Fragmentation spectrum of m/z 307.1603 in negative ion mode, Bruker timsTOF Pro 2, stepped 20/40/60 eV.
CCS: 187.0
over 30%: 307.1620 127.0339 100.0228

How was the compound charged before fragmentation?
[M-H]-
What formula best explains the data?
C15H24N4OS
Translate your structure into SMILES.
C=C(C)CN1CCC(NC(=O)Nc2sc(C)nc2C)CC1
